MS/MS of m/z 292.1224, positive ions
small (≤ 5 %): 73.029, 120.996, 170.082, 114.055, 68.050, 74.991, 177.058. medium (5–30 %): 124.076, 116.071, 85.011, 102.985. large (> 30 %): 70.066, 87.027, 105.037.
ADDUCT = [M+H]+
NEUTRAL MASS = 291.1140
CANDIDATE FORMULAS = C8H20F2N3O4P (-2.8 ppm), C12H21NO5S (+3.7 ppm), C15H18ClN3O (+4.4 ppm), C10H18FN5O2S (-4.8 ppm), C8H12F3N9 (-5.7 ppm); 27 CHNOPSFCl formulas within 10 ppm
FORMULA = C12H21NO5S
NAME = (2R)-1-[3-(2-methylpropanesulfonyl)propanoyl]pyrrolidine-2-carboxylic acid
SMILES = CC(C)CS(=O)(=O)CCC(=O)N1CCCC1C(=O)O
INSTRUMENT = Bruker timsTOF Pro 2
COLLISION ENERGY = 40 eV
